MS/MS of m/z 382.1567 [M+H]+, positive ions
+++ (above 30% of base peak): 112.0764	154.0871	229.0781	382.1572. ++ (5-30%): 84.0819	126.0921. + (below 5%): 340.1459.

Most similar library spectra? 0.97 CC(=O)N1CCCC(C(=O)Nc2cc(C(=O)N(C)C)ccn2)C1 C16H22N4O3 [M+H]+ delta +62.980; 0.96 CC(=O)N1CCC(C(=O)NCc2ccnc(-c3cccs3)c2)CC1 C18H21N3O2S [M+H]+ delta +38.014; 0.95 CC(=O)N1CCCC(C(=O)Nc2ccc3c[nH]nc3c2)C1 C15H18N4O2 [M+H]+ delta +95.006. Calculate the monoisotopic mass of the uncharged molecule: 381.1489. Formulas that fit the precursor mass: C16H23F4N3OS (-1.0 ppm), C21H20FN3O3 (+1.5 ppm), C13H19N9O5 (-3.9 ppm), C12H27F3N3O3PS (+8.2 ppm); 100 CHNOPSFCl formulas within 10 ppm. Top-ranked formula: C21H20FN3O3. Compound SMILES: CC(=O)N1CCC(C(=O)Nc2ccc3nc(-c4ccc(F)cc4)oc3c2)CC1. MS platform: Bruker timsTOF Pro 2. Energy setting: 20 eV. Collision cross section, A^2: 202.3.
